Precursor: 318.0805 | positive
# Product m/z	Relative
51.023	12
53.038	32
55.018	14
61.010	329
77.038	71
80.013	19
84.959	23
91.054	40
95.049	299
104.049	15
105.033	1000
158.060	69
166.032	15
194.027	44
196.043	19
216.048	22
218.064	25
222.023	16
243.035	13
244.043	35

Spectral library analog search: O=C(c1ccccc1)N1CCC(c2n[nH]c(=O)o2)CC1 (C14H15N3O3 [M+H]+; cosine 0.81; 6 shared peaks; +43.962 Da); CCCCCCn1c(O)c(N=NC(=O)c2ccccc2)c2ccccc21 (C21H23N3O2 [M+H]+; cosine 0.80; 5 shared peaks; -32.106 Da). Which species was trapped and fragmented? [M+H]+. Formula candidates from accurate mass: C15H13FN3O2P (+0.9 ppm), C16H15NO4S (+3.3 ppm), C11H13ClF5N3 (+4.4 ppm), C14H12FN5OS (-4.5 ppm); 27 CHNOPSFCl formulas within 5 ppm. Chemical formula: C16H15NO4S. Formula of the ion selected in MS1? C16H16NO4S+. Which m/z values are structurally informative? 105.033 = benzoyl, 77.038 = phenyl. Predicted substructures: carboxylic acid; lactam; ketone; thioether; benzene ring. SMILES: O=C(O)CC1CC(C(=O)c2ccccc2)=C2SCCN2C1=O. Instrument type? Orbitrap ID-X. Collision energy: 60% (normalized).
